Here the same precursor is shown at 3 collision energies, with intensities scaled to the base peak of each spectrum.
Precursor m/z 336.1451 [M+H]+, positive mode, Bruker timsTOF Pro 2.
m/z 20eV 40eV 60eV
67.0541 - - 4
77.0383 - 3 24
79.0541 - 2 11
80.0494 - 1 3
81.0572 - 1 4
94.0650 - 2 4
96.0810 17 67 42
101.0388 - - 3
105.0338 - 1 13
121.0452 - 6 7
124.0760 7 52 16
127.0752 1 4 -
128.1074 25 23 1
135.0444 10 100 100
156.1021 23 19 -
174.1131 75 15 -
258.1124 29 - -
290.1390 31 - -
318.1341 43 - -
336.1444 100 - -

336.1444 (C17H22NO6+) is most intense at low collision energy but is overtaken by 135.0444 (C8H7O2+) at high collision energy.
Q: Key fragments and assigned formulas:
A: 318.1341 C17H20NO5+; 290.1390 C16H20NO4+; 258.1124 C15H16NO3+; 174.1131 C8H16NO3+; 156.1021 C8H14NO2+; 135.0444 C8H7O2+; 128.1074 C7H14NO+; 124.0760 C7H10NO+
Q: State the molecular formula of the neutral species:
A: C17H21NO6
Q: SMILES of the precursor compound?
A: COCC1(C(=O)O)CCCN(C(=O)Cc2ccc3c(c2)OCO3)C1
